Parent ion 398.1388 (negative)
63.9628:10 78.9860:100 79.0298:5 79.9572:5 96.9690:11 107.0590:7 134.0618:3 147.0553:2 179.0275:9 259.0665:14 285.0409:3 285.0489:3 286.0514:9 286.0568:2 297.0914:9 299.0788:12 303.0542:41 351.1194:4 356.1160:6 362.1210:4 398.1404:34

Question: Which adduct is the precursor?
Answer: [M+HCOO]-
Question: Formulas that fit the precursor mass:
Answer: C19H20ClN5 (-0.4 ppm), C16H23N3O4S (-0.9 ppm), C18H24ClNO4 (+3.4 ppm), C16H21ClFN5O (-3.6 ppm), C8H22ClF2N7O4 (+4.6 ppm); 65 CHNOPSFCl formulas within 10 ppm
Question: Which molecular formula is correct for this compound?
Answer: C16H23N3O4S
Question: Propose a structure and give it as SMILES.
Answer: Cc1ccccc1N(CC(=O)N1CCC(C(N)=O)CC1)S(C)(=O)=O
Question: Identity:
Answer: 1-{2-[N-(2-methylphenyl)methanesulfonamido]acetyl}piperidine-4-carboxamide
Question: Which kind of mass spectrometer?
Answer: Bruker timsTOF Pro 2
Question: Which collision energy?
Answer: stepped 20/40/60 eV
Question: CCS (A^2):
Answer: 189.5
